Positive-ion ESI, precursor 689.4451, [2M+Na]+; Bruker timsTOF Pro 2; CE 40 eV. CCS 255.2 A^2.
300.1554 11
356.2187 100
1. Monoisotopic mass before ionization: 333.2277
2. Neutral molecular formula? C16H27N7O
3. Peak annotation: 300.1554 C12H19N7NaO+
4. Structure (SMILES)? COCc1n[nH]c(C2CCCCN2Cc2ncnn2C(C)(C)C)n1
